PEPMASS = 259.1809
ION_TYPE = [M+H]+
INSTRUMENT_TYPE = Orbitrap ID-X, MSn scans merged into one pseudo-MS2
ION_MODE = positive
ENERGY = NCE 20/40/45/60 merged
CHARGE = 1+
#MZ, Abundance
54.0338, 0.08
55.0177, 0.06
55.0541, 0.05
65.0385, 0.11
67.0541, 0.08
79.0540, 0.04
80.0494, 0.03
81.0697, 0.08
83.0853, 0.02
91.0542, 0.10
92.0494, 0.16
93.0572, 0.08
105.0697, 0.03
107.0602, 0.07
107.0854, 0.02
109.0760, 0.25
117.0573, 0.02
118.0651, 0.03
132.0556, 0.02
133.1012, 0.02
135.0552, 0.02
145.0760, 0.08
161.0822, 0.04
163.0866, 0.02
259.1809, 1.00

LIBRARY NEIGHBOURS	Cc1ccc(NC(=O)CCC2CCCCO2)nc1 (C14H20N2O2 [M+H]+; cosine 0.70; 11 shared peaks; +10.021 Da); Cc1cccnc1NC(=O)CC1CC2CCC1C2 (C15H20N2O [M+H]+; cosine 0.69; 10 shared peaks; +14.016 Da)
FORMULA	C16H22N2O
GROUPS	amide; pyridine
SMILES	O=C(NCc1cccnc1)C1CC1C1CCCCC1
